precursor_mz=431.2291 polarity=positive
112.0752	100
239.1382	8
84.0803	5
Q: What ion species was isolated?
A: [M+H]+
Q: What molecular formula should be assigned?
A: C22H30N4O5
Q: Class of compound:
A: Azoles / Oxadiazoles
Q: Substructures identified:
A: amide; methoxy; benzene ring; piperidine
Q: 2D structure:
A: CCOc1ccc(-c2noc(N3CCC(C(=O)NCC4CCCO4)CC3)n2)cc1OC
Q: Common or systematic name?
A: 1-[3-(4-ETHOXY-3-METHOXYPHENYL)-1,2,4-OXADIAZOL-5-YL]-N-[(OXOLAN-2-YL)METHYL]PIPERIDINE-4-CARBOXAMIDE
Q: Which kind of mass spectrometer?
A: Orbitrap ID-X
Q: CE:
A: NCE 30%
